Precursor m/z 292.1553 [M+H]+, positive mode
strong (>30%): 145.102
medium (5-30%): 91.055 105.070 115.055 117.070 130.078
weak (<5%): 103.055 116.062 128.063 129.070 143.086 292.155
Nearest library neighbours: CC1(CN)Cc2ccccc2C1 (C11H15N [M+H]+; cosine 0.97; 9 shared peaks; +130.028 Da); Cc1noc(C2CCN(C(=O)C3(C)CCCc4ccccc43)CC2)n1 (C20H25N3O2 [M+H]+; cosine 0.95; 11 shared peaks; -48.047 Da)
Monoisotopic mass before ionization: 291.1471
Elemental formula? C16H21NO4
What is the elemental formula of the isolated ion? C16H22NO4+
Propose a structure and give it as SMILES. COC(=O)C(CO)NC(=O)C1(C)CCc2ccccc2C1
Which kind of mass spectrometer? Bruker timsTOF Pro 2
Collision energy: stepped 20/40/60 eV
